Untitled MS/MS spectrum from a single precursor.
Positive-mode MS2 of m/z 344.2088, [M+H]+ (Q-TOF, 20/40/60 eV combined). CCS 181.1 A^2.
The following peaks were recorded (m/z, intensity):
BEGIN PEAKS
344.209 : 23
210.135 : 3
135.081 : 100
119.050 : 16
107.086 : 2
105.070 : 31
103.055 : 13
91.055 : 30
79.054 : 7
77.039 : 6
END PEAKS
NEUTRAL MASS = 343.2008
FORMULA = C18H25N5O2
RDBE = 9
NAME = 8-(1-{[4-(methoxymethyl)phenyl]methyl}-1H-1,2,3,4-tetrazol-5-yl)-6-methyl-5-oxa-8-azaspiro[3.5]nonane
SMILES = COCc1ccc(Cn2nnnc2N2CC(C)OC3(CCC3)C2)cc1
